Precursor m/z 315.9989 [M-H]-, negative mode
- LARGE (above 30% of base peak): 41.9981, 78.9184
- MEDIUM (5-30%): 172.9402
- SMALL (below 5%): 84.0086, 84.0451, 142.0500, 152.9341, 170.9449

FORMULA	C12H13BrFNO3
FRAGMENTS	172.9402 C6H3BrF-; 78.9184 Br-; 41.9981 CNO-
SMILES	O=C(NC1(CO)CCOC1)c1ccc(Br)cc1F
INSTRUMENT	Orbitrap ID-X
COLLISION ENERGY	60% (normalized)
